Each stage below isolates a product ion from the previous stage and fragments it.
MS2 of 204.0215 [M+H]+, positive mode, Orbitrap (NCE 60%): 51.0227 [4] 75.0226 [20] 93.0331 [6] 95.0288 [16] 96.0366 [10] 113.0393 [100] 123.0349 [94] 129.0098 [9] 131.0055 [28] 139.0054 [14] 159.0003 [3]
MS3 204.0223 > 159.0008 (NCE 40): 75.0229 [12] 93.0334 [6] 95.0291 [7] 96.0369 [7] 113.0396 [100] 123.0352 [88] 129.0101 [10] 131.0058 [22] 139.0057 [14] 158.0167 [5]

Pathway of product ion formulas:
C8H8ClFNO2+ -(CH3NO)-> C7H5ClFO+
{"formula": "C8H7ClFNO2", "smiles": "NC(C(=O)O)c1ccc(Cl)c(F)c1", "name": "4-Chloro-3-fluoro-DL-phenylglycine"}
